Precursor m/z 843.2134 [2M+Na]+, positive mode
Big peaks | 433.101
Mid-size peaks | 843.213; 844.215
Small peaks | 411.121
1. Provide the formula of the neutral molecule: C17H14F4N6O2
2. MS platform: Bruker timsTOF Pro 2
3. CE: 20 eV
4. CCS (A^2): 273.2
